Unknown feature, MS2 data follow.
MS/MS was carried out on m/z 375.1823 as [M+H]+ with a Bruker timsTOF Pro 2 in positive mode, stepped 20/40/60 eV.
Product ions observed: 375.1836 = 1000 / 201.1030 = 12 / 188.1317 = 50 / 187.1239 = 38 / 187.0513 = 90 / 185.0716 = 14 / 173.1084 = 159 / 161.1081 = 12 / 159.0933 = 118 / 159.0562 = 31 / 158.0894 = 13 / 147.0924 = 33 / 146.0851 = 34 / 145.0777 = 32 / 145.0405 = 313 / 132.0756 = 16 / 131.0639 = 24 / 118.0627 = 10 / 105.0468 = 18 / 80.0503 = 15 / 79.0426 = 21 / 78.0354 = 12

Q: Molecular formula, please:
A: C22H22N4O2
Q: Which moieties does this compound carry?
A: amide; aniline nitrogen; benzene ring; pyridine
Q: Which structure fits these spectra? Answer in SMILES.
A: Cc1cccc2c1N(C1CC1)CCN2C(=O)c1c(-c2ccncc2)noc1C
